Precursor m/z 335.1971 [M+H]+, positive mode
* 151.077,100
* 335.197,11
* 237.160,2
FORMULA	C18H26N2O4
FRAGMENTS	151.077 C9H11O2+
SMILES	Cc1oc(C(C)C)cc1C(=O)N1CCN(C(=O)C2CCCO2)CC1
INSTRUMENT	Bruker timsTOF Pro 2
COLLISION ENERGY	20 eV
CCS	185.7
